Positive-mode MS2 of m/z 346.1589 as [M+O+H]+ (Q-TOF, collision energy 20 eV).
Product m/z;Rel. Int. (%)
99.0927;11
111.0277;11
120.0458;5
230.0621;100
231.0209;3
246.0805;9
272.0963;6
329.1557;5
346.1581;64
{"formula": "C18H23N3OS", "fragments": "329.1557 C18H23N3OS+, 272.0963 C15H16N2OS+, 246.0805 C13H14N2OS+, 230.0621 C13H12NOS+, 120.0458 C7H6NO+, 111.0277 C6H7S+, 99.0927 C5H11N2+", "smiles": "c1(C)ccc(CNc2ccc(C(=O)N3CCN(C)CC3)cc2)s1"}
